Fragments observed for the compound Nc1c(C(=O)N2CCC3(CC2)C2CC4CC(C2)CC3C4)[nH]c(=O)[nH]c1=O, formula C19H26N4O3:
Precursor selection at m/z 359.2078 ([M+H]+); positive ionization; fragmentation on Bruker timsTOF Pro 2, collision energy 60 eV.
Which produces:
**ABUNDANT, above 30% of base peak** 206.1908
**LESS ABUNDANT, 5-30%** 126.0301	154.0250
Collision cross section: 189.4
